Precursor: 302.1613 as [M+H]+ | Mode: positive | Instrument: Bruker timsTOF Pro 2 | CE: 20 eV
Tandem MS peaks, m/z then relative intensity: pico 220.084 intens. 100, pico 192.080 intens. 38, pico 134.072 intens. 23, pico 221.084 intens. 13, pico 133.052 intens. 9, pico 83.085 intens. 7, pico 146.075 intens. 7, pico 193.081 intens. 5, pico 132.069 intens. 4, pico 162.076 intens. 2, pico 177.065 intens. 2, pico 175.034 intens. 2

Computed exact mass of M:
301.1539
Elemental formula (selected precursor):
C15H20N5O2+
What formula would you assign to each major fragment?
220.084 C9H10N5O2+; 83.085 C6H11+
The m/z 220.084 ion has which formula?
C9H10N5O2+
Interpret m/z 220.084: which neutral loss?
C6H10
Suggest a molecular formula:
C15H19N5O2
Determine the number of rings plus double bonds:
9
Substructures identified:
amide, benzene ring
Best-matching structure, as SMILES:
O=C(COC1CCCCC1)Nc1cccc(-c2nnn[nH]2)c1
